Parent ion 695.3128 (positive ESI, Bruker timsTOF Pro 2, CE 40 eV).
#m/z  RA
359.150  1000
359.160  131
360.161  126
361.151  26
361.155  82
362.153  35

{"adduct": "[2M+Na]+", "formula": "C16H24N4O2S"}
